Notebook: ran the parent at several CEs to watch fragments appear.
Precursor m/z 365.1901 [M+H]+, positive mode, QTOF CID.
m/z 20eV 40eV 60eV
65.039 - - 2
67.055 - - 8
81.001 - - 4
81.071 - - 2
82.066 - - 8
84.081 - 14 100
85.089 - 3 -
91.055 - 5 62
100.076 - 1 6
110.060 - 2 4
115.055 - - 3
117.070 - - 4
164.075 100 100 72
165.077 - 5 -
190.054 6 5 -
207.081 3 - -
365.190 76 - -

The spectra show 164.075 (C6H14NO2S+) as the strongest signal at low energy, with 84.081 (C5H10N+) taking its place at high energy.
1. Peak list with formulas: 164.075 C6H14NO2S+, 91.055 C7H7+, 84.081 C5H10N+
2. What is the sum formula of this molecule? C19H28N2O3S
3. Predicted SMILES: CS(=O)(=O)CC1CCN(C(=O)NC2CCC(Cc3ccccc3)C2)C1
